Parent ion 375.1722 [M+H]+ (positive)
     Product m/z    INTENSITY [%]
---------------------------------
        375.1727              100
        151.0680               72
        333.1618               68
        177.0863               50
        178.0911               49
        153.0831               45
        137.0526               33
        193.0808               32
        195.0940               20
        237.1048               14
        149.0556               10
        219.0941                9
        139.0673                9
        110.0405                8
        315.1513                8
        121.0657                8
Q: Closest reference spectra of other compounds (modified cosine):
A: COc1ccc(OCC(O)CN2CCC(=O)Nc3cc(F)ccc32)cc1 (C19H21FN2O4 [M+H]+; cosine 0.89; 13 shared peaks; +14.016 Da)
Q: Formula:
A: C20H23FN2O4
Q: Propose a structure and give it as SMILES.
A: O=C1CCN(CC(O)COc2ccc(OCC)cc2)c2ccc(F)cc2N1
Q: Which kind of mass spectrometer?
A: Bruker timsTOF Pro 2
Q: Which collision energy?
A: stepped 20/40/60 eV
Q: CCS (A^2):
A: 189.8
